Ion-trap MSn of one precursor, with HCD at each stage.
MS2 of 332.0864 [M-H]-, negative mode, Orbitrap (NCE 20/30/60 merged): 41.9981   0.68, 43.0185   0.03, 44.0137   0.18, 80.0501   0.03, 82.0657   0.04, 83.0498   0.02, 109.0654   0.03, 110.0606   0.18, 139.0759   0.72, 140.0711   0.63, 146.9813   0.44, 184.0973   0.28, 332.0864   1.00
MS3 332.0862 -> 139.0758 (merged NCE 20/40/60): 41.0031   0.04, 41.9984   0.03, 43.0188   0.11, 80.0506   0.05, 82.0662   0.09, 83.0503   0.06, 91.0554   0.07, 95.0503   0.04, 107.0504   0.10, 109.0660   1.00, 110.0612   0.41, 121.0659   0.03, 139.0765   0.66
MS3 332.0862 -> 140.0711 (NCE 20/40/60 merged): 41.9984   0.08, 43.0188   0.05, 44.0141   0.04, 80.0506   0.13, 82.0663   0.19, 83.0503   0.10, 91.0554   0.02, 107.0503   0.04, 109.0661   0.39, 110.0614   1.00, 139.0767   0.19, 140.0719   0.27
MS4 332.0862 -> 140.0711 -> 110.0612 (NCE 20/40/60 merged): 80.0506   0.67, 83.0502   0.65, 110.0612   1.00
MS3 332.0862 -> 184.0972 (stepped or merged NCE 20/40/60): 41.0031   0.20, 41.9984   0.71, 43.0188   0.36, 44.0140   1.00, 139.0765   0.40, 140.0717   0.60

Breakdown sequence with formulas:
C15H17ClF2NO3- -(C7H6ClF2NO)-> C8H11O2-
C15H17ClF2NO3- -(C8H7ClF2O)-> C7H10NO2- -(CH2O)-> C6H8NO-
C15H17ClF2NO3- -(C6H3ClF2)-> C9H14NO3-
1. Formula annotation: C15H18ClF2NO3
2. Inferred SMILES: Clc1cc(F)c(F)cc1C(=O)NC(CCO)C1CCOCC1
